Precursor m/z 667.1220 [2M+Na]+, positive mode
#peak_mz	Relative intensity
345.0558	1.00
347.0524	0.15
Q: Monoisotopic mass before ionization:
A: 322.0657
Q: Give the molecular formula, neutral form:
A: C11H18N2O5S2
Q: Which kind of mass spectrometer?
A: Bruker timsTOF Pro 2
Q: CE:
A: 40 eV
Q: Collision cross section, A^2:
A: 240.2
